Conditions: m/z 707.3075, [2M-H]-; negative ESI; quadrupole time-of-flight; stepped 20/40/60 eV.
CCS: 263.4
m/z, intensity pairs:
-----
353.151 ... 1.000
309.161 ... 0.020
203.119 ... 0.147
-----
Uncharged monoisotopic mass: 354.1580. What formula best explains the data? C20H22N2O4. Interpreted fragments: 353.151 C20H21N2O4-, 203.119 C12H15N2O-. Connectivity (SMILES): CC(C(=O)NCc1ccc(C(=O)O)cc1)N1CCOc2ccccc2C1.
